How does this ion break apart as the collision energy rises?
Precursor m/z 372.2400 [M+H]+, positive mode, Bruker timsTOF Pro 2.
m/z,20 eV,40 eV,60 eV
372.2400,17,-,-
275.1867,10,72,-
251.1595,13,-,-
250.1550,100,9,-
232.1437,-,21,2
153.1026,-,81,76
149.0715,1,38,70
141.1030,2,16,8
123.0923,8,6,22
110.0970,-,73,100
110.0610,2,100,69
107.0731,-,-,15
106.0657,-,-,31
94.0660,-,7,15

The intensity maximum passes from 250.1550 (C13H20N3O2+) at low energy to 110.0970 (C7H12N+) at high energy.
Fragmentation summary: 275.1867 C15H23N4O+; 250.1550 C13H20N3O2+; 232.1437 C13H18N3O+; 153.1026 C8H13N2O+; 149.0715 C8H9N2O+; 141.1030 C7H13N2O+; 123.0923 C7H11N2+; 110.0970 C7H12N+. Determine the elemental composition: C20H29N5O2. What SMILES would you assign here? Cc1cnccc1CNC(=O)NCC1CCN(Cc2nc(C)c(C)o2)CC1. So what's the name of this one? 3-({1-[(4,5-dimethyl-1,3-oxazol-2-yl)methyl]piperidin-4-yl}methyl)-1-[(3-methylpyridin-4-yl)methyl]urea.
